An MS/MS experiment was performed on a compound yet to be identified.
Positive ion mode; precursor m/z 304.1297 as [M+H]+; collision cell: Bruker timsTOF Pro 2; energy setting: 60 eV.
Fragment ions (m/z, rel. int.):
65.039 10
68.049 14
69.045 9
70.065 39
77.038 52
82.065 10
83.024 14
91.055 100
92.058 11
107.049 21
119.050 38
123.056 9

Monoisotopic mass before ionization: 303.1219
Precursor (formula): C15H18N3O4+
Annotate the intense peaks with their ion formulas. 91.055 C7H7+; 77.038 C6H5+; 70.065 C4H8N+
Determine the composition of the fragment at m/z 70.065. C4H8N+
What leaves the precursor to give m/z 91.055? C8H11N3O4
Diagnostic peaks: 77.038 = phenyl, 70.065 = pyrrolinium (proline/pyrrolidine immonium)
Determine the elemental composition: C15H17N3O4
Compute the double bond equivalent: 9
What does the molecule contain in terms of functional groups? amide, benzene ring, pyrrolidine
Output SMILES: Cc1nn(CC(=O)N2CCC(Oc3ccccc3)C2)c(=O)o1
